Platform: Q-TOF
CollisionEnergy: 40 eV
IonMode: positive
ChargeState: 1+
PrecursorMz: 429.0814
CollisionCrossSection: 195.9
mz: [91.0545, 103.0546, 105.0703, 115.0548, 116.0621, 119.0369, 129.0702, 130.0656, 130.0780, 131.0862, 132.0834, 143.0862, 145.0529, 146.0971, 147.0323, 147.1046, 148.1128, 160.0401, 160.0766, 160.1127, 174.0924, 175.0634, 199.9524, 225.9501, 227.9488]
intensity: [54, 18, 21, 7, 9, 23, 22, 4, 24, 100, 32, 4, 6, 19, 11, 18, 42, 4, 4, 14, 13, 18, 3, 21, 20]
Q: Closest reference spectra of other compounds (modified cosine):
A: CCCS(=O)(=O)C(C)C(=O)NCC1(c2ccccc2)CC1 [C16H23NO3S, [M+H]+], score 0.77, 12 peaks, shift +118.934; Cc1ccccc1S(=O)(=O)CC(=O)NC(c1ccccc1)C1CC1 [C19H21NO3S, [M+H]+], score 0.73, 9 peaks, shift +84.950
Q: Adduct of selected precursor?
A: [M+H]+
Q: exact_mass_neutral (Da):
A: 428.0736
Q: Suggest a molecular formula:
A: C21H21BrN2O3
Q: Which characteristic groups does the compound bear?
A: amide; nitrile; benzene ring; aryl bromide
Q: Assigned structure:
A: CCOc1cc(C#N)cc(Br)c1OCC(=O)NCC1(c2ccccc2)CC1
Q: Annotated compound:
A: 2-(2-bromo-4-cyano-6-ethoxyphenoxy)-N-[(1-phenylcyclopropyl)methyl]acetamide
